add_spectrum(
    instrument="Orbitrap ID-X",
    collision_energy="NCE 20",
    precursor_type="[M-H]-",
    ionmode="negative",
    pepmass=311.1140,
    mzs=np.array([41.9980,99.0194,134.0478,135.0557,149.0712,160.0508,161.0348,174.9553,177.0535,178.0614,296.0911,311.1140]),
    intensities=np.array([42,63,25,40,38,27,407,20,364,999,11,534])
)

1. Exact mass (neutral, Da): 312.1222
2. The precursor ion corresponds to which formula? C16H15N4O3-
3. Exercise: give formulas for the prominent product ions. 178.0614 C8H8N3O2-; 177.0535 C8H7N3O2-; 161.0348 C8H5N2O2-; 99.0194 C3H3N2O2-; 41.9980 CNO-
4. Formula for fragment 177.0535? C8H7N3O2-
5. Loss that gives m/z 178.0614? C8H7NO
6. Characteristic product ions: 41.9980 = cyanate
7. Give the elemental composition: C16H16N4O3
8. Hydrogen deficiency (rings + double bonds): 11
9. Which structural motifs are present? amide; methoxy; benzene ring; pyridine
10. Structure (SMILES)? COc1ccc(C=NNC(=O)CNC(=O)c2ccncc2)cc1
